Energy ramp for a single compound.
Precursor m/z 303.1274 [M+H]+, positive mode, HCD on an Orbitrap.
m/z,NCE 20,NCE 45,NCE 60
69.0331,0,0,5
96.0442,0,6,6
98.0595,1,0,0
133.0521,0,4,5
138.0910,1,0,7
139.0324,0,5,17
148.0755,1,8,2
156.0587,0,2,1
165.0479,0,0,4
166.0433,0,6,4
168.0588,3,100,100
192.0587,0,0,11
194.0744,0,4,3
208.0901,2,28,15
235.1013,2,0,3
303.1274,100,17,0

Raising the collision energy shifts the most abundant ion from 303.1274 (C15H19N4OS+) to 168.0588 (C7H10N3S+).
Question: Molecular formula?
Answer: C15H18N4OS
Question: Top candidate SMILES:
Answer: CSc1nc(C)cc(N2CC(COc3cccnc3)C2)n1
